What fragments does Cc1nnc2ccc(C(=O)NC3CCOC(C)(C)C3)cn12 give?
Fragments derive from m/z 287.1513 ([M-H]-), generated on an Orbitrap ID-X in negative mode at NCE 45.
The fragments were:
STRONG: 132.056
MEDIUM: 91.030 146.023
